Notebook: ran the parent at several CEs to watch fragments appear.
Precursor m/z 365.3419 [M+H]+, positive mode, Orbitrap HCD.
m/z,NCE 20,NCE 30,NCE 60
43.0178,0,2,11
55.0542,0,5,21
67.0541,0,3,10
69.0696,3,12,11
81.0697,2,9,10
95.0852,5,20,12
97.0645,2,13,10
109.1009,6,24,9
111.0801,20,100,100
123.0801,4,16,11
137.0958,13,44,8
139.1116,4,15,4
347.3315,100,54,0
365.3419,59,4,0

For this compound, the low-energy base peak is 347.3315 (C24H43O+) and the high-energy base peak is 111.0801 (C7H11O+).
Elemental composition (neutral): C24H44O2. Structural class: Lipids and lipid-like molecules > Fatty Acyls > Fatty alcohols. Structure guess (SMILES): CC1=C(CCCCCCCCCCCCCCCO)C(C)(C)CCC1=O. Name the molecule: tCFA15.
